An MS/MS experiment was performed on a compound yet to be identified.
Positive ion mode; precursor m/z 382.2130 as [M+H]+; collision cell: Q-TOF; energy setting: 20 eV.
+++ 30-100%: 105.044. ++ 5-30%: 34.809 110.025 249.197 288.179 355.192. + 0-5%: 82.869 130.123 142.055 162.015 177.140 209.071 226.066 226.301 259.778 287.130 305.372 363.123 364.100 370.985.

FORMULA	C22H27N3O3
SMILES	O=C(NCc1ccc(CN2CCC(O)CC2)cc1)NC1COc2ccccc21
NAME	3-(2,3-dihydro-1-benzofuran-3-yl)-1-({4-[(4-hydroxypiperidin-1-yl)methyl]phenyl}methyl)urea
